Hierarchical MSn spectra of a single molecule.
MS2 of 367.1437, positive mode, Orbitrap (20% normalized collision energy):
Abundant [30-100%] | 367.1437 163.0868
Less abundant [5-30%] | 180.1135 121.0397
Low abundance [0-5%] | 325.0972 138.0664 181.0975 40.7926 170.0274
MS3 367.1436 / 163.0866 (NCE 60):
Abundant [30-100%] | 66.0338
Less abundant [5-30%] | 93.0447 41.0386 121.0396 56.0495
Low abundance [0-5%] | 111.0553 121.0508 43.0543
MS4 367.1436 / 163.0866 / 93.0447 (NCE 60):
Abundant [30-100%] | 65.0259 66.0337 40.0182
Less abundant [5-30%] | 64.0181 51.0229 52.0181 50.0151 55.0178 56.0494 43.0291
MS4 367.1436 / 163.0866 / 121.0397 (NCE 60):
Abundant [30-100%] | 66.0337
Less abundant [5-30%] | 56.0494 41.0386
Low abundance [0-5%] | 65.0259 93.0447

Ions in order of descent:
C16H23N4O4S+, minus C7H12N2O3S gives C9H11N2O+, minus C4H6O gives C5H5N2+
C16H23N4O4S+, minus C7H12N2O3S gives C9H11N2O+, minus C3H6 gives C6H5N2O+
{"adduct": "[M+H]+", "formula": "C16H22N4O4S", "smiles": "CC(C)Nc1ccc(C(=O)N2CC3(C2)C(C(N)=O)CCS3(=O)=O)cn1"}
